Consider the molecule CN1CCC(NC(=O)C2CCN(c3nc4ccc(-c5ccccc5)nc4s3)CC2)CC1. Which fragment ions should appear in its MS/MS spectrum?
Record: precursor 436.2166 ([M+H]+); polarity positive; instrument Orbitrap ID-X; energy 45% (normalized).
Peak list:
LARGE: 98.0959 [C6H12N+]	294.1060 [C17H16N3S+]	322.1006 [C18H16N3OS+]. MEDIUM: 55.0540 [C4H7+]	70.0647 [C4H8N+]	96.0803 [C6H10N+]	240.0588 [C13H10N3S+]	436.2162 [C24H30N5OS+]. SMALL: 44.0493 [C2H6N+]	115.1225 [C6H15N2+]	321.1163 [C18H17N4S+]	405.1736 [C23H25N4OS+].
